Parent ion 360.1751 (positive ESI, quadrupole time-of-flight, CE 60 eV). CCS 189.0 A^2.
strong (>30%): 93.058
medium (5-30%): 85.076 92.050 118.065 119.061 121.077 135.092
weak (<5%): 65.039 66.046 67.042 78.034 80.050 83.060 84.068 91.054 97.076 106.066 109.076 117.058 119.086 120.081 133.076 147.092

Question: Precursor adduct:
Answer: [M+H]+
Question: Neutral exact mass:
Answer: 359.1667
Question: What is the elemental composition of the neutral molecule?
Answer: C19H25N3O2S
Question: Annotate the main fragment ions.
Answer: 93.058 C6H7N+; 92.050 C6H6N+; 85.076 C4H9N2+
Question: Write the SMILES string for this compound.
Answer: c1cc(S(=O)(=O)N2CCN(Cc3ccccn3)CC2)ccc1C(C)C
Question: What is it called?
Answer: 1-[4-(propan-2-yl)benzenesulfonyl]-4-[(pyridin-2-yl)methyl]piperazine
